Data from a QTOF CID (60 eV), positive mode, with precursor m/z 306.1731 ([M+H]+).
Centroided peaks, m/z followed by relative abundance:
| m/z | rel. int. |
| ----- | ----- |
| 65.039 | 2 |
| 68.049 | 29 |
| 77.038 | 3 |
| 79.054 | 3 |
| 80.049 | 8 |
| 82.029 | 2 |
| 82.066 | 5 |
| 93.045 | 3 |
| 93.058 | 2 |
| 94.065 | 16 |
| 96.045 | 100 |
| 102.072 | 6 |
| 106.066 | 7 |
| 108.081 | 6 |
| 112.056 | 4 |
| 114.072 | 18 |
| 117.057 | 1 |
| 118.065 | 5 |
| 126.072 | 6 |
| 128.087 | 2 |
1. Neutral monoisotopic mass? 305.1652
2. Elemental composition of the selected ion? C15H21FN5O+
3. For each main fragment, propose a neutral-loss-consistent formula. 114.072 C6H9FN+, 96.045 C5H6NO+, 94.065 C6H8N+, 80.049 C5H6N+, 68.049 C4H6N+
4. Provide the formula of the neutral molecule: C15H20FN5O
5. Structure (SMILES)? C1(CNCc2cncnc2)CC(F)CN1Cc1cc(C)no1
